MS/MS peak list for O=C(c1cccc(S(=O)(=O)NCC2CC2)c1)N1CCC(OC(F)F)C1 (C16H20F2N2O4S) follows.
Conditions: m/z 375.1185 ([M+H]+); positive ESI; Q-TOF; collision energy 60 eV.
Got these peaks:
strong (>30%): 75.0229 76.0306 77.0390 104.0265 105.0335 184.0083
medium (5-30%): 93.0339 108.0458 109.0278 117.0703 121.0267 156.0124
Ion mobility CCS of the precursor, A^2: 189.8
